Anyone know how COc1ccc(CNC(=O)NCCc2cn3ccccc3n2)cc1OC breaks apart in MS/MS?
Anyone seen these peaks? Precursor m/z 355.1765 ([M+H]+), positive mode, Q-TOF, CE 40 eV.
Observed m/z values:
{188.0827, 100}
{145.0768, 48}
{151.0762, 36}
{133.0765, 16}
{162.1036, 15}
{132.0687, 7}
{107.0496, 2}
